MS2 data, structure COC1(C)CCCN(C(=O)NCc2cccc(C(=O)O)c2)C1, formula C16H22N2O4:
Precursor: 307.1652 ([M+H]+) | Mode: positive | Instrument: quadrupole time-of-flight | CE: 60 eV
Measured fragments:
m/z 68.0498 [3.7] 69.0705 [3.3] 70.0657 [38.3] 77.0389 [13.4] 79.0547 [8.9] 80.0499 [2.3] 81.0580 [3.1] 81.0704 [6.8] 82.0657 [13.5] 83.0730 [8.5] 89.0391 [8.6] 91.0547 [2.4] 96.0810 [8.0] 98.0969 [100.0] 107.0496 [6.6] 135.0447 [21.6]
CCS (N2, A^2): 168.0
